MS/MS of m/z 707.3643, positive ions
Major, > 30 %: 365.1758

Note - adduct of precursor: [2M+Na]+. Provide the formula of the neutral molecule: C19H23FN4O. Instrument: Bruker timsTOF Pro 2. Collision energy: 40 eV. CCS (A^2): 268.7.
